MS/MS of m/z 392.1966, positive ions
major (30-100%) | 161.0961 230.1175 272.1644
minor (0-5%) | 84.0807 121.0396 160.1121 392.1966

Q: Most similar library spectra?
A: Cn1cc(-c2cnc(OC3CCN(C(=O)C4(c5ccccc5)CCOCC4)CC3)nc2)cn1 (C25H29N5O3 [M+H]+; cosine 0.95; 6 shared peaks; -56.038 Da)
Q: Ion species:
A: [M+H]+
Q: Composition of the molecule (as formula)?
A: C23H25N3O3
Q: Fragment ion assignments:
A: 272.1644 C17H22NO2+, 230.1175 C14H16NO2+, 161.0961 C11H13O+
Q: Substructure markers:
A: 84.0807 = tetrahydropyridinium (piperidine type)
Q: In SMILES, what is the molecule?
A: N#Cc1cccnc1OC1CCN(C(=O)C2(c3ccccc3)CCOCC2)CC1
Q: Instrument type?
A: Orbitrap ID-X
Q: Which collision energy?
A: NCE 15
